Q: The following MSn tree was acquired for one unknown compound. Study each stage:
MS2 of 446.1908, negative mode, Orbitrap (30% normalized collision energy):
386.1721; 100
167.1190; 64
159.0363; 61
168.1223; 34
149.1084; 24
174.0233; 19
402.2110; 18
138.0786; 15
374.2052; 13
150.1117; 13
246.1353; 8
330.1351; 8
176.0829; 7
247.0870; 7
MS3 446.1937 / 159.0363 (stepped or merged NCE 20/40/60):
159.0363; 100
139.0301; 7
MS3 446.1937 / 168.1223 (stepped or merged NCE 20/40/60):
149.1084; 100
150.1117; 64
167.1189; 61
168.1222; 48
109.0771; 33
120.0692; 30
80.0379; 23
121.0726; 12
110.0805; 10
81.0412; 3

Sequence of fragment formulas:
C21H23F3N7O-, minus C12H19F2N5O gives C9H4FN2-
Which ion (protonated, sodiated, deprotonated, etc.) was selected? [M-H]-
Which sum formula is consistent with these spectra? C21H24F3N7O
Structure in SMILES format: CNc1nc(C)nc(NC2CCCC(C(=O)NCc3ccc(C#N)cc3C(F)(F)F)C2)n1
